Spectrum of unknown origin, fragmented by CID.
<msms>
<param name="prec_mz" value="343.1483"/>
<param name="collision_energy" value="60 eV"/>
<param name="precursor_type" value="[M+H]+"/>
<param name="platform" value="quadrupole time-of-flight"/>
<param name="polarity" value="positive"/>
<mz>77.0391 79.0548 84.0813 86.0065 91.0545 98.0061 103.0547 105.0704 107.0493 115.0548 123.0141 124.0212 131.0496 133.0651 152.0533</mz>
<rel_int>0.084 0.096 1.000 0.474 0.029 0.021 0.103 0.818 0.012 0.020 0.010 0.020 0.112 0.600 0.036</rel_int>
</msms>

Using [M+H]+, the arithmetic 343.1483 - 1.0073 gives 342.1410 Da for M.
There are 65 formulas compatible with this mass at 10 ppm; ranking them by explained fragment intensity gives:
C12H22N8S2 +0.4 ppm, 100%
C16H23FN2O3S -0.9 ppm, 100%
C19H22N2O2S +2.4 ppm, 100%
C14H23ClN6S +4.9 ppm, 100%
C16H20F2N2O4 +5.6 ppm, 100%
Coverage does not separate C19H22N2O2S from C12H22N8S2; the formula is C19H22N2O2S (+2.4 ppm, RDBE 10).
Explained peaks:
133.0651 C9H9O+, loss of C10H14N2OS
131.0496 C9H7O+, loss of C10H16N2OS
105.0704 C8H9+, loss of C11H14N2O2S
86.0065 C3H4NS+, loss of C16H19NO2
84.0813 C5H10N+, loss of C14H13NO2S; tetrahydropyridinium (piperidine type)
Cleaved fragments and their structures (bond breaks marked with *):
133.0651 *C1CCOc2ccccc21
131.0496 *C1CCOc2ccccc21
86.0065 *c1nccs1
84.0813 *C1CCCCN1*
Everything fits 2-(3,4-dihydro-2H-1-benzopyran-4-yl)-1-[2-(1,3-thiazol-2-yl)piperidin-1-yl]ethan-1-one, C19H22N2O2S, SMILES O=C(CC1CCOc2ccccc21)N1CCCCC1c1nccs1.
The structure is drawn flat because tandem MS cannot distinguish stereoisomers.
